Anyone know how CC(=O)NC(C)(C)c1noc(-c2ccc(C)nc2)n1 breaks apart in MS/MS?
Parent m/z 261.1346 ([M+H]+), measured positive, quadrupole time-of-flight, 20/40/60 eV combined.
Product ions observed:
261.135 4
219.125 17
202.098 100
162.067 23
120.045 86
119.061 6
100.076 4
93.058 8
92.050 69
65.039 4
CCS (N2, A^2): 160.7
